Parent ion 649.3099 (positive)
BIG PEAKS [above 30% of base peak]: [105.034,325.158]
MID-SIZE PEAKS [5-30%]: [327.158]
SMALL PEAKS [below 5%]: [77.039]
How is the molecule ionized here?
[2M+H]+
What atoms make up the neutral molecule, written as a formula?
C16H24N2O3S
What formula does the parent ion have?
C32H49N4O6S2+
Which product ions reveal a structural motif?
105.034 = benzoyl, 77.039 = phenyl
What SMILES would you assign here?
CCCS(=O)(=O)NCC1CCN(C(=O)c2ccccc2)CC1
MS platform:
Bruker timsTOF Pro 2
Collision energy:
stepped 20/40/60 eV
CCS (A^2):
235.2
